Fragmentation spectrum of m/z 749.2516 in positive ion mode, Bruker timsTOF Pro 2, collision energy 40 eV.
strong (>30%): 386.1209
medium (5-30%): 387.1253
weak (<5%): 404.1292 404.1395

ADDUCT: [2M+Na]+
NEUTRAL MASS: 363.1307
FORMULA: C17H16F3N5O
